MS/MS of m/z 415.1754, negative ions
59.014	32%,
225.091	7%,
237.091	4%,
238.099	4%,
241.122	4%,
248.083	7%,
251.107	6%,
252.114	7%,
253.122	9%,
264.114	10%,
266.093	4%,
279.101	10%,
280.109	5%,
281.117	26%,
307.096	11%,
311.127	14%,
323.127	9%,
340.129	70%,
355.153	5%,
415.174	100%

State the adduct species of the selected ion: [M-H]-. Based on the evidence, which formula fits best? C23H28O7. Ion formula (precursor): C23H27O7-. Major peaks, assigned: 340.129 C20H20O5-; 311.127 C19H19O4-; 307.096 C19H15O4-; 281.117 C18H17O3-; 59.014 C2H3O2-. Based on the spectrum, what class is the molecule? Steroids and steroid derivatives. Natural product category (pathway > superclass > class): Terpenoids > Diterpenoids. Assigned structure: COC(=O)C1(C)C(=O)C=CC2(C)c3c(O)cc(C(C)C)cc3C(O)C(OC(C)=O)C12. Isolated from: Leonurus sibiricus, Chaiturus marrubiastrum. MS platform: Orbitrap ID-X, MSn scans merged into one pseudo-MS2. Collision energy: merged NCE 20/40/45/60.
